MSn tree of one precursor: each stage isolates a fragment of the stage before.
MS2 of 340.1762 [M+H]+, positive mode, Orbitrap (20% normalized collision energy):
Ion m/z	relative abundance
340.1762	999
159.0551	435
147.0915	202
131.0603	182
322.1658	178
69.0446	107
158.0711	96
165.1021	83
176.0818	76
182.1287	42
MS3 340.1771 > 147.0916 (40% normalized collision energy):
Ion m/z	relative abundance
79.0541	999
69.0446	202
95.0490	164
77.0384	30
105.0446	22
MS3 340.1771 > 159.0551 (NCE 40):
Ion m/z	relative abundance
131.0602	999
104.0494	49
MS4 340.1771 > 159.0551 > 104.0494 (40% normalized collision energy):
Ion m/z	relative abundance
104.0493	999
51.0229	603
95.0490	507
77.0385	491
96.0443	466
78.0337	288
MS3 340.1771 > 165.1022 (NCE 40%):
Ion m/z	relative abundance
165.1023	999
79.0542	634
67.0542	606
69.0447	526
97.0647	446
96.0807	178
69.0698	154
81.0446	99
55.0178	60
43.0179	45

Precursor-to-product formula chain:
C18H22N5O2+ -(C9H11N3O2)-> C9H11N2+
C18H22N5O2+ -(C9H15N3O)-> C9H7N2O+ -(C2HNO)-> C7H6N+
C18H22N5O2+ -(C9H9N3O)-> C9H13N2O+
Q: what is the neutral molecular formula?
C18H21N5O2
Annotated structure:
O=C(Cc1c[nH]c2cccnc12)NC1CC(Cn2cccn2)CC1O
